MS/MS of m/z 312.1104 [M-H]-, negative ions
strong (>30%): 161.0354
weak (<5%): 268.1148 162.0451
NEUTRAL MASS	313.1175
FORMULA	C15H15N5O3
FRAGMENTS	161.0354 C8H5N2O2-
SMILES	Cn1nccc1NC(=O)CCn1c(=O)[nH]c(=O)c2ccccc21
INSTRUMENT	Bruker timsTOF Pro 2
COLLISION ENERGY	40 eV
CCS	239.6
